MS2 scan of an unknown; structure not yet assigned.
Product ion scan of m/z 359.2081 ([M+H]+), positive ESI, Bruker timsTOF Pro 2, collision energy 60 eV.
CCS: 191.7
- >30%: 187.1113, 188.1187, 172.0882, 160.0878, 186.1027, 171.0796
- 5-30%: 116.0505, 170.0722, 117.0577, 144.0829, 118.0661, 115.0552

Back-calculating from [M+H]+, 359.2081 - 1.0073 yields a neutral mass of 358.2008 Da.
Only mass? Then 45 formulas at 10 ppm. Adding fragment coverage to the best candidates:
C19H26N4O3 +0.9 ppm, 100%
C17H31N2O4P -3.7 ppm, 87%
C17H23FN8 -6.0 ppm, 100%
C19H26F4N2 -6.7 ppm, 75%
C15H22N10O +8.4 ppm, 100%
Peak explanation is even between C19H26N4O3 and C17H23FN8. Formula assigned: C19H26N4O3 (+0.9 ppm, RDBE 9).
Subformula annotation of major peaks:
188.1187 C11H14N3+, loss of C8H13NO3
186.1027 C11H12N3+, loss of C8H15NO3
172.0882 C10H10N3+, loss of C9H17NO3
170.0722 C10H8N3+, loss of C9H19NO3
160.0878 C9H10N3+, loss of C10H17NO3
Substructure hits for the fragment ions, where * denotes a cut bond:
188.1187 *c1cc(C2CC2)nc2c1c(C)nn2C
186.1027 *c1cc(C2CC2)nc2c1c(C)nn2C
So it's CCOC1CN(C(=O)c2cc(C3CC3)nc3c2c(C)nn3C)CC1CO, which fits C19H26N4O3.
